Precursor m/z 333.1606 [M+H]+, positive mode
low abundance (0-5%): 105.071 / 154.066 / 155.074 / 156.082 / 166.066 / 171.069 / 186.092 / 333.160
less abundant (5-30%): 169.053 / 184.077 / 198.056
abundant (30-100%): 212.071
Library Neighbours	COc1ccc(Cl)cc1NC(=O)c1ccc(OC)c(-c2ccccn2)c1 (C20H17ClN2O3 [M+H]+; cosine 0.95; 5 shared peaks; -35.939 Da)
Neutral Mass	332.1525
Candidate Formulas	C13H22ClFN6O (+1.7 ppm), C21H20N2O2 (+2.5 ppm), C16H20F4N2O (+6.5 ppm), C10H22F2N4O6 (+7.8 ppm); 53 CHNOPSFCl formulas within 10 ppm
Formula	C21H20N2O2
Precursor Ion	C21H21N2O2+
Smiles	COc1ccc(C(=O)Nc2cc(C)cc(C)c2)cc1-c1ccccn1
Instrument	Bruker timsTOF Pro 2
Collision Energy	40 eV
Ccs	191.3
